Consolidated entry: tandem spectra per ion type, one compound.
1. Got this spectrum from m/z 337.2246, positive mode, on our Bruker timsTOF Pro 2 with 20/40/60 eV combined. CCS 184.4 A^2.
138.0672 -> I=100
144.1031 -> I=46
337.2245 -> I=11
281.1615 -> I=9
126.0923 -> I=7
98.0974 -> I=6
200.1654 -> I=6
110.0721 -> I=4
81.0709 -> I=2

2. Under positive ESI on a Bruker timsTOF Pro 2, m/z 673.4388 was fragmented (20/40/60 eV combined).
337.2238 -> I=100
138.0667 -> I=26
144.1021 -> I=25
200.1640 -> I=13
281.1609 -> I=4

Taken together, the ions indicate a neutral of 336.2173 from 337.2246 as [M+H]+; 336.2158 from 673.4388 as [2M+H]+.
formula: C17H28N4O3
fragments: from the [2M+H]+ precursor, 337.2238 C17H29N4O3+; 281.1609 C13H21N4O3+; 200.1640 C11H22NO2+; 144.1021 C7H14NO2+; 138.0667 C6H8N3O+
smiles: Cc1cc(NC(=O)N2CC(C(=O)OC(C)(C)C)CCC2C)n(C)n1
